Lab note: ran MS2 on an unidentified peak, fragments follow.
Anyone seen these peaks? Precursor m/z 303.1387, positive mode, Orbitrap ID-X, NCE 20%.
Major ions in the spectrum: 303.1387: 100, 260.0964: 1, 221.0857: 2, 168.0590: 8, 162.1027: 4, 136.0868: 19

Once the [M+H]+ adduct is accounted for, M = 303.1387 - 1.0073 = 302.1314 Da.
Candidates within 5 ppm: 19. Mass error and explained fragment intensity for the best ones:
C14H18N6S +0.2 ppm, 100%
C13H20ClFN4O +1.5 ppm, 100%
C11H19FN6OS -3.6 ppm, 97%
Candidate C14H18N6S preferred (+0.2 ppm, RDBE 9); candidates such as C13H20ClFN4O achieve the same coverage only with more heteroatom kinds.
Peak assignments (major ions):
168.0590 C7H10N3S+, loss of C7H9N3
162.1027 C9H12N3+, loss of C5H7N3S
136.0868 C7H10N3+, loss of C7H9N3S
Fragment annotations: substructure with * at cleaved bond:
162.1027 *CCN(CC*)c1nccc(C)n1
Taken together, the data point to Cc1ccnc(N2CCN(c3nnc(C4CC4)s3)CC2)n1 (C14H18N6S).
